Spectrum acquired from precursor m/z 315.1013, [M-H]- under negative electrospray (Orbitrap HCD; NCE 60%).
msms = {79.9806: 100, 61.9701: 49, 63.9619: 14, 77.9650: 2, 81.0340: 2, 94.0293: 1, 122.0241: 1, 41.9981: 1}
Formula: C13H20N2O5S
Smiles: CCC1(NC(=O)c2cc(S(N)(=O)=O)c(C)o2)CCOCC1
